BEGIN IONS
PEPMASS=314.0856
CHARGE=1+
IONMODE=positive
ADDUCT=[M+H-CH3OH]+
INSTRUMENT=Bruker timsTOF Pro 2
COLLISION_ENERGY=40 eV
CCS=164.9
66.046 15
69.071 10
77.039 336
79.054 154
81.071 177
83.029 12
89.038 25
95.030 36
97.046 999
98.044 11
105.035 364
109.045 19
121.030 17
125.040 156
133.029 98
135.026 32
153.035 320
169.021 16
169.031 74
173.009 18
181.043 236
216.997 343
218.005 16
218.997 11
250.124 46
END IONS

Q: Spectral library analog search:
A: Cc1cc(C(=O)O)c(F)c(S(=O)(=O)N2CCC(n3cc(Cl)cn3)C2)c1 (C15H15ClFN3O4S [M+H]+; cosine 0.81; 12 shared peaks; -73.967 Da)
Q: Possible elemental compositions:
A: C15H20FNO5S (-0.2 ppm), C11H16F5N5S (-0.3 ppm), C19H15N5S (-0.8 ppm), C11H16FN7O3S (+7.5 ppm); 74 CHNOPSFCl formulas within 10 ppm
Q: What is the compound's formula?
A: C15H20FNO5S
Q: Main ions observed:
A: 216.997 C8H6FO4S+, 97.046 C6H6F+, 77.039 C6H5+
Q: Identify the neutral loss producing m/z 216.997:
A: C6H11N
Q: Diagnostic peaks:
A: 77.039 = phenyl
Q: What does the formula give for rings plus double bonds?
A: 6
Q: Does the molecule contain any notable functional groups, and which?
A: carboxylic acid, methoxy, sulfonamide, benzene ring, aryl fluoride
Q: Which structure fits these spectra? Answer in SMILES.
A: COC1CC(CCNS(=O)(=O)c2cc(C)cc(C(=O)O)c2F)C1
